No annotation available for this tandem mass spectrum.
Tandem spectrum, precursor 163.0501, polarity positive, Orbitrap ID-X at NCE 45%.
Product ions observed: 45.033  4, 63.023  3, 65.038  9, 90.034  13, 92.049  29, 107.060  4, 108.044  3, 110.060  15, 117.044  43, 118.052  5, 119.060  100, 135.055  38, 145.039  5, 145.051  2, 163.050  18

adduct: [M+H]+
formula: C8H6N2O2
smiles: O=C(O)c1cnc2[nH]ccc2c1
